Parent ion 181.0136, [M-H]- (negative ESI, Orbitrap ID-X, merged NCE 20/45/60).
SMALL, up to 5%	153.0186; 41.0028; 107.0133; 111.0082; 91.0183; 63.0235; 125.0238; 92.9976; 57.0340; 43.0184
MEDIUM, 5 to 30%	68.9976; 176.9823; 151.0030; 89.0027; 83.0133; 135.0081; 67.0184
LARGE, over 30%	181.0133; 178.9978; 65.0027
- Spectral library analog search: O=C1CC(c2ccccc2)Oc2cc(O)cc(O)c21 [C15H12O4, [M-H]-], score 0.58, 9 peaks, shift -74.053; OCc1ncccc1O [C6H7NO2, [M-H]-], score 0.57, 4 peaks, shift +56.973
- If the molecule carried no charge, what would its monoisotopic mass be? 182.0215
- Formulas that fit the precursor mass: C6H8F2O2S (-2.4 ppm), C8H6O5 (-3.6 ppm), C9H7FOS (+3.9 ppm)
- Identify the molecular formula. C8H6O5
- Calculated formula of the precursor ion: C8H5O5-
- Count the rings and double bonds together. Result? 6
- Natural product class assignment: Polyketides; Phloroglucinols
- Can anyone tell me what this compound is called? 2,4,6-Trihydroxyisophthalaldehyde
- What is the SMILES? O=Cc1c(O)cc(O)c(C=O)c1O
- Which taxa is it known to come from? Eucalyptus globulus, Bruguiera sexangula and others
